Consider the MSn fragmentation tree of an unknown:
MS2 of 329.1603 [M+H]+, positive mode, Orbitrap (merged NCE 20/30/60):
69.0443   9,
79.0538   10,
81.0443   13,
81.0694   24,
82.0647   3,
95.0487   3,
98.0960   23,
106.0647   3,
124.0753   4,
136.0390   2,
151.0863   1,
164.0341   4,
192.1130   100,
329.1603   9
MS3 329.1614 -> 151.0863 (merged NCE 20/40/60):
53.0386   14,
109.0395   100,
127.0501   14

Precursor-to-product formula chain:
C17H21N4O3+ -(C9H10N2O2)-> C8H11N2O+
Assigned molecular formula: C17H20N4O3. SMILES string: O=C(Nc1ccc2c(c1)OCO2)N1CCC(Cn2cccn2)CC1.
